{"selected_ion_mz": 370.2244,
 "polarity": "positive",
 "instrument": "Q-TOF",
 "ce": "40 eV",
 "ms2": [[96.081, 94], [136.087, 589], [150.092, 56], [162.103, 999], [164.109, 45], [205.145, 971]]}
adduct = [M+H]+
formula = C20H27N5O2
smiles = c1(C2CCCN(CC(=O)Nc3ccccc3OCC)C2)nncn1C1CC1
name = 2-[3-(4-cyclopropyl-4H-1,2,4-triazol-3-yl)piperidin-1-yl]-N-(2-ethoxyphenyl)acetamide
